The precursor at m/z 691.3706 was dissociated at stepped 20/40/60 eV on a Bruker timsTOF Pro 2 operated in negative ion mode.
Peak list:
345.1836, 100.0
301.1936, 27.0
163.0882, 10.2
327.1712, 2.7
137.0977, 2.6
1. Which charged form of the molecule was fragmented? [2M-H]-
2. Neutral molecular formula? C19H26N2O4
3. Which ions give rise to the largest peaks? 345.1836 C19H25N2O4-, 301.1936 C18H25N2O2-, 163.0882 C9H11N2O-
4. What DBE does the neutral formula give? 8
5. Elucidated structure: C1CCCCC1(CC(=O)O)CC(=O)Nc1cc(C(=O)NC)ccc1C
